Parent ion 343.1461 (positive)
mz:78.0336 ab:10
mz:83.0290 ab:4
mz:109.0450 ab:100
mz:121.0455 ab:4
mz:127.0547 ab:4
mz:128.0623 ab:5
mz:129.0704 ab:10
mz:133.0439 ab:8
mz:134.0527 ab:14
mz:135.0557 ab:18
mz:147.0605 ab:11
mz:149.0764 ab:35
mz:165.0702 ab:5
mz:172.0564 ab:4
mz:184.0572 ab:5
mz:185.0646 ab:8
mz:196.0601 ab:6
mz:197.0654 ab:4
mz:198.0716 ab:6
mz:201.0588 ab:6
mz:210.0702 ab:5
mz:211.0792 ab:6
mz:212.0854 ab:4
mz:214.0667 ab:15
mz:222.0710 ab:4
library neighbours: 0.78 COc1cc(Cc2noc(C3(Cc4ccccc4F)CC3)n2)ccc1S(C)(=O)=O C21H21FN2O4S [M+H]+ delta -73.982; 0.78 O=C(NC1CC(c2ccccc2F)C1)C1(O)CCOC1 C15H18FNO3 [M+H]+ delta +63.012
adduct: [M+H]+
neutral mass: 342.1380
formula: C19H19FN2O3
fragments: 149.0764 C10H10F+; 135.0557 C7H7N2O+; 109.0450 C7H6F+
rdbe: 11
smiles: COC(=O)c1cc(C(=O)N(C)C(c2ccc(F)cc2)C2CC2)ccn1
instrument: Bruker timsTOF Pro 2
collision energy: 60 eV
ccs: 180.5
